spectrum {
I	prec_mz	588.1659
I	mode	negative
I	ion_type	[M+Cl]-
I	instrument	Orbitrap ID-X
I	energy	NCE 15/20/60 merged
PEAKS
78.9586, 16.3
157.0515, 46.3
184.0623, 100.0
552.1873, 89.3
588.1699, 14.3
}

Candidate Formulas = C26H23F4N9O (+0.6 ppm), C24H38Cl2F5NOS (-1.1 ppm), C22H31N7O8S (+1.8 ppm), C22H37ClF4NO6P (-3.3 ppm), C16H34Cl2FN9O7 (+4.1 ppm); 234 CHNOPSFCl formulas within 5 ppm
Formula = C26H23F4N9O
Fragments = 552.1873 C26H22F4N9O-, 184.0623 C9H6N5-, 157.0515 C8H5N4-
Class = Pyridines and derivatives / Pyridinecarboxylic acids and derivatives
Smiles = c1nn(C2(CC#N)CN(C3CCN(C(=O)c4ccnc(C(F)(F)F)c4F)CC3)C2)cc1-c1ncnc2[nH]ccc12
Name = Itacitinib
